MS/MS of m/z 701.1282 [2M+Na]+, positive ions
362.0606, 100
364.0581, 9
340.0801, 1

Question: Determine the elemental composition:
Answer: C14H12ClF2N5O
Question: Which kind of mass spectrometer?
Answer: Bruker timsTOF Pro 2
Question: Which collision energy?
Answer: 20 eV
Question: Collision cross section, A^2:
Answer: 252.9
